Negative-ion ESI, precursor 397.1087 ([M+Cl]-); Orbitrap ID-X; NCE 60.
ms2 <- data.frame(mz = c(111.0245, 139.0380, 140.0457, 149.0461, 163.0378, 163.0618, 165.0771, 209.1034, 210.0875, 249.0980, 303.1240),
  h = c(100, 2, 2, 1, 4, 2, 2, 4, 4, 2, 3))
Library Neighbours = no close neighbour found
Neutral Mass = 362.1390
Candidate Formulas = C17H19FN4O4 (+0.7 ppm), C13H24F2O9 (+1.3 ppm), C20H18F4N2 (-3.6 ppm); 47 CHNOPSFCl formulas within 5 ppm
Formula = C17H19FN4O4
Fragments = 209.1034 C9H13N4O2-
Smiles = n1cc(NC(=O)COc2ccc(F)cc2)c(N2CCOCC2)c(=O)n1C
